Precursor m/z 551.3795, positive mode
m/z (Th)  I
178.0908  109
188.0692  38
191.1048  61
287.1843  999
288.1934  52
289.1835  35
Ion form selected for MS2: [2M+Na]+. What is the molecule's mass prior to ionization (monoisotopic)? 264.1950. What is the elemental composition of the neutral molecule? C14H24N4O. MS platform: Bruker timsTOF Pro 2. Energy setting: 40 eV. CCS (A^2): 242.3.
